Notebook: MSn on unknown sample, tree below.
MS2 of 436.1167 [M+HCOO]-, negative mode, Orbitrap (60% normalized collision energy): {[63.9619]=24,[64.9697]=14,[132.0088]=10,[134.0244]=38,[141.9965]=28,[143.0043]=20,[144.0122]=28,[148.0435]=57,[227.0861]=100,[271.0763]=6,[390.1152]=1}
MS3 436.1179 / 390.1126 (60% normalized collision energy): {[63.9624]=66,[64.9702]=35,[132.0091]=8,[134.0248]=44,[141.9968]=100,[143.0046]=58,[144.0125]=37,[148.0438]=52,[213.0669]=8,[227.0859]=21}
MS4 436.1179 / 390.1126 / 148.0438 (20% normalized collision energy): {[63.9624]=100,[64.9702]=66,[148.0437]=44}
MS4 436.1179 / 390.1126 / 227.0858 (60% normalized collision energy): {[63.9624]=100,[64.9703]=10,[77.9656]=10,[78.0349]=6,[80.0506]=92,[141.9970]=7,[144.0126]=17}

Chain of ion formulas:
C19H22N3O7S-, minus CH2O2 gives C18H20N3O5S-, minus C13H10N2O3 gives C5H10NO2S-
C19H22N3O7S-, minus CH2O2 gives C18H20N3O5S-, minus C8H5NO3 gives C10H15N2O2S-
Molecular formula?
C18H21N3O5S
What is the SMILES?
Cn1cc(S(=O)(=O)N2CCCCC2)cc1C(=O)Nc1ccc2c(c1)OCO2
